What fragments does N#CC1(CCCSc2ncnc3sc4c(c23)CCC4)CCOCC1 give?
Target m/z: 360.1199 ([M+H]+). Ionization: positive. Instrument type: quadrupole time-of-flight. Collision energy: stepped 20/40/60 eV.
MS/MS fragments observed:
strong (>30%): 360.121 [C18H22N3OS2+] 209.021 [C9H9N2S2+]
medium (5-30%): 211.017 182.010 175.033 [C9H7N2S+] 122.097 [C8H12N+]
weak (<5%): 208.012 [C9H8N2S2+] 207.005 [C9H7N2S2+] 177.035 164.983 150.038 [C8H8NS+] 148.022 95.086 [C7H11+] 81.070 [C6H9+] 79.054 [C6H7+]
Collision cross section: 184.3
